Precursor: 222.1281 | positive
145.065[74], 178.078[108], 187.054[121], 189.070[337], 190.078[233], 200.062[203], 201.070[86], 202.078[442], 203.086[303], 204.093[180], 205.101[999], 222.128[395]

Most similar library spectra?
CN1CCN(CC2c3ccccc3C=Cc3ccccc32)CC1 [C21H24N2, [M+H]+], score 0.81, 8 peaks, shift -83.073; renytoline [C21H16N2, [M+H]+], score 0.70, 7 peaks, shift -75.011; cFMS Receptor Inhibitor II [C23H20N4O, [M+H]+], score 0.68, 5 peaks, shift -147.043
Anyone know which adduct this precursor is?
[M+H]+
What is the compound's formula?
C16H15N
Give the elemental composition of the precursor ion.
C16H16N+
Peak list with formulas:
205.101 C16H13+; 204.093 C16H12+; 190.078 C15H10+; 189.070 C15H9+; 178.078 C14H10+
Write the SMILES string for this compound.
CC12NC(Cc3ccccc31)c1ccccc12
MS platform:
Orbitrap ID-X, MSn scans merged into one pseudo-MS2
Which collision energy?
merged NCE 20/30/40/60
